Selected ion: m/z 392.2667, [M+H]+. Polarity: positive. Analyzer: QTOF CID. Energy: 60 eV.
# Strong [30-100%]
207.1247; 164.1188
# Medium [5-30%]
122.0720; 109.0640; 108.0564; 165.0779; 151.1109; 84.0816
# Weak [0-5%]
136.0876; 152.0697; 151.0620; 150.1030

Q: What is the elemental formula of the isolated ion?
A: C20H34N5O3+
Q: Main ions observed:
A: 207.1247 C10H15N4O+, 165.0779 C7H9N4O+, 164.1188 C9H14N3+, 151.1109 C10H15O+, 122.0720 C6H8N3+, 109.0640 C7H9O+, 108.0564 C5H6N3+, 84.0816 C5H10N+
Q: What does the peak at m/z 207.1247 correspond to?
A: C10H15N4O+
Q: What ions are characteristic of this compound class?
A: 84.0816 = tetrahydropyridinium (piperidine type)
Q: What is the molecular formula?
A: C20H33N5O3
Q: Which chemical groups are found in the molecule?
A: urea; piperidine
Q: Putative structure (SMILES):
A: O=C(NCCc1nnc2n1CCCCC2)N1CCC(OCC2CCCO2)CC1
